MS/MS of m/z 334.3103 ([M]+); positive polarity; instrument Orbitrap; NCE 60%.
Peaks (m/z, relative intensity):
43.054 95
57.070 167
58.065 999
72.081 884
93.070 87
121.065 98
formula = C22H40NO+
diagnostic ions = 58.065 = dimethyliminium; 57.070 = butyl cation
class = Benzenoids / Phenol ethers
groups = quaternary ammonium, benzene ring, long alkyl chain
name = Domiphen
smiles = [N+](C)(C)(CCCCCCCCCCCC)CCOc1ccccc1
